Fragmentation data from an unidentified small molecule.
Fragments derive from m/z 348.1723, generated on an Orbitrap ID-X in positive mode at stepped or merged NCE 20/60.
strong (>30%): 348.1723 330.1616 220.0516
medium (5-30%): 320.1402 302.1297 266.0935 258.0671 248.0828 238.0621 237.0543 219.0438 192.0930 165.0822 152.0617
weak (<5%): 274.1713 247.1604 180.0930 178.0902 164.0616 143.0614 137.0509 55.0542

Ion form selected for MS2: [M+H]+. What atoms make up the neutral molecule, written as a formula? C18H22FN3O3. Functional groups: carboxylic acid; aniline nitrogen; benzene ring; pyridine; aryl fluoride. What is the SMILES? CCn1cc(C(=O)O)c(=O)c2c(N)c(F)c(NC3CCCCC3)cc21.
